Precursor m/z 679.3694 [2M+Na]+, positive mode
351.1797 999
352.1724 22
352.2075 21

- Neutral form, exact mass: 328.1899
- What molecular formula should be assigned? C18H24N4O2
- Precursor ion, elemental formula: C36H48N8NaO4+
- MS2 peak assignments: 351.1797 C18H24N4NaO2+
- Instrument: Bruker timsTOF Pro 2
- Which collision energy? 40 eV
- CCS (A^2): 263.1
